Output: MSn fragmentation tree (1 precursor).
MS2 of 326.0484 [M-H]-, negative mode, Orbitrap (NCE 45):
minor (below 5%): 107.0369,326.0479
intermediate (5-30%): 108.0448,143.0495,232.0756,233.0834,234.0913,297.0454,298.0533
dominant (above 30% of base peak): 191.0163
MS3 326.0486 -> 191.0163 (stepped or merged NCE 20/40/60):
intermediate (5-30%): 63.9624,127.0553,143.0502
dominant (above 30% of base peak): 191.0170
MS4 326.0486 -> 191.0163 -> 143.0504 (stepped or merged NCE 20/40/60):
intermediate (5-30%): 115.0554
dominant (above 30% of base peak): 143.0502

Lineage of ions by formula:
C17H12NO4S- -(C7H5NO2)-> C10H7O2S- -(OS)-> C10H7O-
Elemental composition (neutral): C17H13NO4S
Identify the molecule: N-(1,3-benzodioxol-5-yl)naphthalene-2-sulfonamide
2D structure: O=S(=O)(Nc1ccc2c(c1)OCO2)c1ccc2ccccc2c1
